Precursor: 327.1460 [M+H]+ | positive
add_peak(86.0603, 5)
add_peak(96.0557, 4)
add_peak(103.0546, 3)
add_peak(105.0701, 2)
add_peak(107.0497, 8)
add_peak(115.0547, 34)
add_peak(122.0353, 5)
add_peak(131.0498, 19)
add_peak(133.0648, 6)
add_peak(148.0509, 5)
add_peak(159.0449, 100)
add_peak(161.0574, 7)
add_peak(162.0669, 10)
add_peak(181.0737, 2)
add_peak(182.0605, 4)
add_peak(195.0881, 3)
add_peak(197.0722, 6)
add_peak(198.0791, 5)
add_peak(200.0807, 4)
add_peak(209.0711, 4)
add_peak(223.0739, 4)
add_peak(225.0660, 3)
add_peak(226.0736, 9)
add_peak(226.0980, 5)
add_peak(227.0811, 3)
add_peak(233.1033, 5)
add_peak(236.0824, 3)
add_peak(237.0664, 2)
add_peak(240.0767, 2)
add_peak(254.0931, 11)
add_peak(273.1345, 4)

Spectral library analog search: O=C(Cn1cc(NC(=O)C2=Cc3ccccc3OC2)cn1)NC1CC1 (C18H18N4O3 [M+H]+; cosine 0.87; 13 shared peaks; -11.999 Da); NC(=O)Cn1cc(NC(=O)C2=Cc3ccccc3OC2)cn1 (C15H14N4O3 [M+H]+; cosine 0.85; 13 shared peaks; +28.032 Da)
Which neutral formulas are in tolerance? C12H21F3N4OS (-0.3 ppm), C16H26Cl2F2 (+2.3 ppm), C17H18N4O3 (+2.6 ppm), C16H23ClN2O3 (-3.1 ppm), C15H15FN8 (-5.1 ppm); 45 CHNOPSFCl formulas within 10 ppm
Suggest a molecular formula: C17H18N4O3
double_bond_equivalents: 11
Title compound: N-{1-[(dimethylcarbamoyl)methyl]-1H-pyrazol-4-yl}-2H-chromene-3-carboxamide
Assigned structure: CN(C)C(=O)Cn1cc(NC(=O)C2=Cc3ccccc3OC2)cn1
MS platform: Bruker timsTOF Pro 2
CE: 40 eV
CCS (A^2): 186.0
